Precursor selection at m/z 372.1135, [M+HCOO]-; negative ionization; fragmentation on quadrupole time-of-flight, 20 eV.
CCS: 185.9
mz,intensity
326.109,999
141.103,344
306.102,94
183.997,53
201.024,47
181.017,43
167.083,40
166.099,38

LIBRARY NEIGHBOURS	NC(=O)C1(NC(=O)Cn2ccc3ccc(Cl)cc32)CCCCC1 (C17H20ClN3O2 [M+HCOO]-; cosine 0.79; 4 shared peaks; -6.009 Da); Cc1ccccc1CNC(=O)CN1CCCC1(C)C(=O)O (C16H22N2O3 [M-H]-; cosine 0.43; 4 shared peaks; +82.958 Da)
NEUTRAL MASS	327.1150
CANDIDATE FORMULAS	C16H23ClNO2P (-0.6 ppm), C15H19ClFN3O2 (+1.0 ppm), C7H17F4N5O5 (-3.9 ppm); 45 CHNOPSFCl formulas within 10 ppm
FORMULA	C15H19ClFN3O2
FRAGMENTS	326.109 C15H18ClFN3O2-; 306.102 C15H17ClN3O2-; 141.103 C7H13N2O-
GROUPS	amide, urea, benzene ring, aryl fluoride, aryl chloride
SMILES	CNC(=O)C1CCCC1NC(=O)NCc1ccc(Cl)cc1F
